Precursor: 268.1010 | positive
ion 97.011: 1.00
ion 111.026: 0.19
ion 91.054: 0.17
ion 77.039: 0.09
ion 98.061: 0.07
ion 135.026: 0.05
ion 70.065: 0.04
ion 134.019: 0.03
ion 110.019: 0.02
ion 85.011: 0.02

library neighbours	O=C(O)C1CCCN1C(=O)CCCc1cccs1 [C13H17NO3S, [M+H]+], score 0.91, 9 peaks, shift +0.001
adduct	[M+H]+
formula	C13H17NO3S
precursor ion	C13H18NO3S+
fragments	135.026 C8H7S+; 111.026 C6H7S+; 98.061 C5H8NO+; 97.011 C5H5S+; 70.065 C4H8N+
rdbe	6
groups	carboxylic acid; amide; pyrrolidine; thiophene
smiles	O=C(O)C1CCN(C(=O)CCCc2cccs2)C1
name	1-[4-(thiophen-2-yl)butanoyl]pyrrolidine-3-carboxylic acid
instrument	Bruker timsTOF Pro 2
collision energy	60 eV
ccs	157.5
